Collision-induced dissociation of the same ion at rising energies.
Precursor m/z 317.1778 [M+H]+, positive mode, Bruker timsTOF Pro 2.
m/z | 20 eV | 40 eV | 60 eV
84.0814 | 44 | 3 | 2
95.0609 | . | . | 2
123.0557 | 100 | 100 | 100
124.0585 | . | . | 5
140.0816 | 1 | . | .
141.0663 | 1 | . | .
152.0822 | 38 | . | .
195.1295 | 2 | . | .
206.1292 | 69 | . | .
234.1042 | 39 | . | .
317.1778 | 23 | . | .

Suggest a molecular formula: C17H21FN4O
Canonical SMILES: Cc1[nH]nc(C(=O)N2CCC(Nc3ccc(F)cc3)CC2)c1C
